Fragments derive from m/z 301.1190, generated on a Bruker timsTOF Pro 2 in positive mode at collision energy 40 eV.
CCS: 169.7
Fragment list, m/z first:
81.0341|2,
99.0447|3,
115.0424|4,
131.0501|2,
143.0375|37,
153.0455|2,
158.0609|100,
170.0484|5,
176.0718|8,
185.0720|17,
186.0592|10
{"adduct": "[M+H]+", "formula": "C16H16N2O4", "smiles": "COc1nc(C(=O)NCC2(C(=O)O)CC2)cc2ccccc12", "name": "1-{[(1-methoxyisoquinolin-3-yl)formamido]methyl}cyclopropane-1-carboxylic acid"}
